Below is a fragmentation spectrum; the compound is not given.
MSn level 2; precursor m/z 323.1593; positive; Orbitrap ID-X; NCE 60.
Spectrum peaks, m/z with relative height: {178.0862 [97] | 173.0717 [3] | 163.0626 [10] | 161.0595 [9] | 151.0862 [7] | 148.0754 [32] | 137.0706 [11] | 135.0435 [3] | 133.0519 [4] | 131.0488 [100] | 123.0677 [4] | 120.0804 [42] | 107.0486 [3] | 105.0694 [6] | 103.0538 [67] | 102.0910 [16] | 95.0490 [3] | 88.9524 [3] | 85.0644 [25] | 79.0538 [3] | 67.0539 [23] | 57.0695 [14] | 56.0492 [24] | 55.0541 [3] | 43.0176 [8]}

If [M+H]+ is correct, the neutral compound is 323.1593 - 1.0073 = 322.1520 Da.
Tolerance 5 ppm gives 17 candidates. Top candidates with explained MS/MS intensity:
C17H23FN2OS +1.6 ppm, 76%
C16H22N2O5 -2.6 ppm, 99%
C7H21F3N8OS +2.8 ppm, 69%
With C16H22N2O5, the peak at m/z 178.0862 becomes C10H12NO2+; with C17H23FN2OS it stays unassigned.
Going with C16H22N2O5 here - most fragments fit it, -2.6 ppm off, RDBE 7.
Peak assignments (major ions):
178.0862 C10H12NO2+, loss of C6H11NO3
148.0754 C9H10NO+, loss of C7H13NO4
131.0488 C9H7O+, loss of C7H16N2O4
120.0804 C8H10N+, loss of C8H13NO5
103.0538 C8H7+, loss of C8H16N2O5
102.0910 C5H12NO+, loss of C11H11NO4
85.0644 C5H9O+, loss of C11H14N2O4
67.0539 C5H7+, loss of C11H16N2O5
56.0492 C3H6N+, loss of C13H17NO5
We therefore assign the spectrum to CC(O)(CNC(=O)NC1CCOCC1)c1ccc2c(c1)OCO2, a compound of formula C16H22N2O5.
